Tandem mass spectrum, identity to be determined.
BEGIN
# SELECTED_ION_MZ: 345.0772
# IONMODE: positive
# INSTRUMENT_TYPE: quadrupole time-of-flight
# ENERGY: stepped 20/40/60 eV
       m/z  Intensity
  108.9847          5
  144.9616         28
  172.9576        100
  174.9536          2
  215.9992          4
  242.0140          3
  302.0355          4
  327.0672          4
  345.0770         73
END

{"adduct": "[M+H]+", "precursor_ion": "C15H19Cl2N2O3+", "formula": "C15H18Cl2N2O3", "rdbe": "7", "name": "4-[4-(2,4-dichlorobenzoyl)piperazin-1-yl]butanoic acid", "smiles": "O=C(O)CCCN1CCN(C(=O)c2ccc(Cl)cc2Cl)CC1"}
